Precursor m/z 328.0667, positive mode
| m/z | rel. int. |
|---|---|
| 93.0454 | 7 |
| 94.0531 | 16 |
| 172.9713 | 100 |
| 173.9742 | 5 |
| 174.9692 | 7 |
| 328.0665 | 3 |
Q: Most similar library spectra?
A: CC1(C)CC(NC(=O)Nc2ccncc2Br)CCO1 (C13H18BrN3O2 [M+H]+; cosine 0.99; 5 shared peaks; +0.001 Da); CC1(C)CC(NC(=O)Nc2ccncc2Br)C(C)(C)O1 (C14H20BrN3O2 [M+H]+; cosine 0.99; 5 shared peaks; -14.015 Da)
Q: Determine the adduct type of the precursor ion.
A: [M+H]+
Q: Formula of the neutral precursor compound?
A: C13H18BrN3O2
Q: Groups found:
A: urea, pyridine, aryl bromide
Q: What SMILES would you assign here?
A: CCC1(NC(=O)Nc2ccncc2Br)CCOCC1
Q: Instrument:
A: Bruker timsTOF Pro 2
Q: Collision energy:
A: stepped 20/40/60 eV
Q: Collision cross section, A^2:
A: 174.4
